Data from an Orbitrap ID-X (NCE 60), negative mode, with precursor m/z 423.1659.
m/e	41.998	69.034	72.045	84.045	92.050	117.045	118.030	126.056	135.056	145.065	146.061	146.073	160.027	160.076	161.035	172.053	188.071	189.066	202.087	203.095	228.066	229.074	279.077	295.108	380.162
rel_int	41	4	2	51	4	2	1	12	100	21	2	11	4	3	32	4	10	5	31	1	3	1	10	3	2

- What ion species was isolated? [M-H]-
- Which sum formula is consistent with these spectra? C22H24N4O5
- Fragment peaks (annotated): 135.056 C7H7N2O-; 84.045 C4H6NO-; 41.998 CNO-
- Which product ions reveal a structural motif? 41.998 = cyanate
- Degree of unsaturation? 13
- Please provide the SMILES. COc1ccc(C2C(C(=O)Nc3cccc(C(=O)NC(N)=O)c3)CCC(=O)N2C)cc1
